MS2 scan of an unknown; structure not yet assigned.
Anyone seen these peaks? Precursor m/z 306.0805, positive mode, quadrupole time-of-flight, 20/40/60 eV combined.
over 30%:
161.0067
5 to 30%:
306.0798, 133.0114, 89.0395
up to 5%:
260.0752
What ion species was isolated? [M+H]+. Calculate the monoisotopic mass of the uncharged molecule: 305.0722. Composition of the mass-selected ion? C15H16NO4S+. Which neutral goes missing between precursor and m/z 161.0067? C6H11NO3. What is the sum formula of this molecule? C15H15NO4S. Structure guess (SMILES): COC1(C(=O)O)CCN(C(=O)c2csc3ccccc23)C1.
